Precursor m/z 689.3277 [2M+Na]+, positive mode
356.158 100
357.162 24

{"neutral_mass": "333.1689", "formula": "C17H23N3O4", "precursor_ion": "C34H46N6NaO8+", "fragments": "356.158 C17H23N3NaO4+", "instrument": "Bruker timsTOF Pro 2", "collision_energy": "20/40/60 eV combined", "ccs": "253.3"}
